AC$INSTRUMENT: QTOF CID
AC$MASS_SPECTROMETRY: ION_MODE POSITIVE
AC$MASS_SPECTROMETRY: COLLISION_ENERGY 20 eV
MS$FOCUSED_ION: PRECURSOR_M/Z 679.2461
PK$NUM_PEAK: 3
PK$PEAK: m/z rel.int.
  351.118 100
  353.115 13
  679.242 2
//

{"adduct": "[2M+Na]+", "formula": "C15H24N2O2S2", "rdbe": "5"}
